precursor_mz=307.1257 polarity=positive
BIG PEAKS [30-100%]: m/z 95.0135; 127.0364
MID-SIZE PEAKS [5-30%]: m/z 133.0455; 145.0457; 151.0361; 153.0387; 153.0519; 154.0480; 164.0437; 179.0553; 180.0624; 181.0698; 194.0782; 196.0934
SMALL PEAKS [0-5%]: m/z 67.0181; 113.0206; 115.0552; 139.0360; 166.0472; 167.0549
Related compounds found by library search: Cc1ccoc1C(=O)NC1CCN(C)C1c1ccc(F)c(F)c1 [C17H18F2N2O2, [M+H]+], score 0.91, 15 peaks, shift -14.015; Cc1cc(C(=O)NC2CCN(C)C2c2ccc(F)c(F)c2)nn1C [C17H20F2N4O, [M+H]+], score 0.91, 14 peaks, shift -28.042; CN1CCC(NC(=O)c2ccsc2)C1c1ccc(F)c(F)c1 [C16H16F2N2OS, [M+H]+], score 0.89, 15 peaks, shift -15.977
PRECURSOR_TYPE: [M+H]+
Deduce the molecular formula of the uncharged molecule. C16H16F2N2O2
What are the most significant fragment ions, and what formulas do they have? 194.0782 C11H10F2N+, 180.0624 C10H8F2N+, 179.0553 C10H7F2N+, 164.0437 C10H6F2+, 153.0519 C9H7F2+, 151.0361 C9H5F2+, 127.0364 C7H5F2+, 95.0135 C5H3O2+
Detected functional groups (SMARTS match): amide, tertiary amine, benzene ring, pyrrolidine, furan, aryl fluoride
Structure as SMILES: CN1CCC(NC(=O)c2ccoc2)C1c1ccc(F)c(F)c1
Which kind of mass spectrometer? Bruker timsTOF Pro 2
Which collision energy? 60 eV
CCS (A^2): 169.3
